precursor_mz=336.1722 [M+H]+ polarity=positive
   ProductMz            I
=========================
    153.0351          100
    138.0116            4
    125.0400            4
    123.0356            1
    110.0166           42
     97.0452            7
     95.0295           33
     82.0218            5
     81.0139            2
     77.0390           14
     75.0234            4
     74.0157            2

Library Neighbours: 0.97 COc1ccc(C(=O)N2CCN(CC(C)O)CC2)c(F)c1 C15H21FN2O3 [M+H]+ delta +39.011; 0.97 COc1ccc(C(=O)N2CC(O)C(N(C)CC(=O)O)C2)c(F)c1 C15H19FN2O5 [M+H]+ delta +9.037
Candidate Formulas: C17H22FN3O3 (+1.2 ppm), C13H21N9S (+2.6 ppm), C15H19F2N7 (-6.2 ppm), C25H21N (-7.4 ppm); 35 CHNOPSFCl formulas within 10 ppm
Formula: C17H22FN3O3
Precursor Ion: C17H23FN3O3+
Diagnostic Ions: 77.0390 = phenyl
Smiles: COc1ccc(C(=O)N2CCC3C(C2)NC(=O)N3C(C)C)c(F)c1
Instrument: Bruker timsTOF Pro 2
Collision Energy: 60 eV
Ccs: 174.6
